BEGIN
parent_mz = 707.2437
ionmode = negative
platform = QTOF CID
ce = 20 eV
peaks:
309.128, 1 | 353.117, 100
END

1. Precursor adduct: [2M-H]-
2. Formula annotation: C16H22N2O5S
3. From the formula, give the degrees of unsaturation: 7
4. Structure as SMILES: CC1CCCCN(C(=O)CNS(=O)(=O)c2ccc(C(=O)O)cc2)C1
5. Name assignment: 4-{[2-(3-methylazepan-1-yl)-2-oxoethyl]sulfamoyl}benzoic acid
